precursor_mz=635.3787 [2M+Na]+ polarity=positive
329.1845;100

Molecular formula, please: C17H26N2O3
Which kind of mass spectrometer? Bruker timsTOF Pro 2
Which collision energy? 40 eV
Collision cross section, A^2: 247.1
